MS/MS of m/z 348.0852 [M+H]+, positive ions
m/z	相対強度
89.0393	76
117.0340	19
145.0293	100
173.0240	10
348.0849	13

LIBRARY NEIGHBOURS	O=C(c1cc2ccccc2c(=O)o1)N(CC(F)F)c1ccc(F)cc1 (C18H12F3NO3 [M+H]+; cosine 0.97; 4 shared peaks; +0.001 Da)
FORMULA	C18H12F3NO3
FRAGMENTS	173.0240 C10H5O3+, 117.0340 C8H5O+
SMILES	O=C(c1cc2ccccc2c(=O)o1)N(CC(F)(F)F)c1ccccc1
INSTRUMENT	Bruker timsTOF Pro 2
COLLISION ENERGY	20/40/60 eV combined
CCS	181.7
